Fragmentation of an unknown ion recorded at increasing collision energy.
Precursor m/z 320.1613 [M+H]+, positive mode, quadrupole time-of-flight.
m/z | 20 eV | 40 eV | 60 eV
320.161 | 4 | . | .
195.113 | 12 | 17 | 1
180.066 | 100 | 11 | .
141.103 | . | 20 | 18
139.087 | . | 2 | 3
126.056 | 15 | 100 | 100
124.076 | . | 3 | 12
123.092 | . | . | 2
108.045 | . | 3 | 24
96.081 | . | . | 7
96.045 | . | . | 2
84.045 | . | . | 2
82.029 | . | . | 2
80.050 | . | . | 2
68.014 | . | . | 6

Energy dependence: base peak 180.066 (C9H10NO3+) at low CE -> 126.056 (C6H8NO2+) at high CE.
Assign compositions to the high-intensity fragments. 195.113 C10H15N2O2+; 180.066 C9H10NO3+; 141.103 C7H13N2O+; 126.056 C6H8NO2+; 124.076 C7H10NO+; 108.045 C6H6NO+
What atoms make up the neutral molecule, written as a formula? C16H21N3O4
Can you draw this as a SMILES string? Cc1cc(O)cc(=O)n1CCC(=O)N1CCCC2C(=O)NCC21
